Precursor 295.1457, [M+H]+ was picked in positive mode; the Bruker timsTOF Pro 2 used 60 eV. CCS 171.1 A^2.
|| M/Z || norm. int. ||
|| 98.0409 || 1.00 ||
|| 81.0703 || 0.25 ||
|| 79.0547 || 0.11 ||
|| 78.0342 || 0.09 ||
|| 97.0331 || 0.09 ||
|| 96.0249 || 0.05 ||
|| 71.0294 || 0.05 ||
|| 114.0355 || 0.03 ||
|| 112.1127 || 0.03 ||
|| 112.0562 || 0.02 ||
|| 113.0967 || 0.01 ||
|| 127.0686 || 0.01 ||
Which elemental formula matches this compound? C15H19FN2O3. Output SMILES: COC(=O)C1(N(C)C(=O)c2ccncc2F)CCCCC1.
